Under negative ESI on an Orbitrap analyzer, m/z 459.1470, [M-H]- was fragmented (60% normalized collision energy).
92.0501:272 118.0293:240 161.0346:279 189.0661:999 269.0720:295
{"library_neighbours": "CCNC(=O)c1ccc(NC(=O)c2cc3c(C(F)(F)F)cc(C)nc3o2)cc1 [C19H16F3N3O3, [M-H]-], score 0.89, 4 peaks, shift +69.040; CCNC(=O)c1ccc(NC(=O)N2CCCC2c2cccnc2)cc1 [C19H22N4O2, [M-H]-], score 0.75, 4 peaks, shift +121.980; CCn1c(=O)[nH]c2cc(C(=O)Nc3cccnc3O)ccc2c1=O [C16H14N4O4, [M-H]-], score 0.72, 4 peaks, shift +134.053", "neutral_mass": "460.1547", "formula": "C25H21FN4O4", "smiles": "CCn1c(=O)[nH]c2cc(C(=O)Nc3ccc(C(=O)NCc4ccc(F)cc4)cc3)ccc2c1=O"}
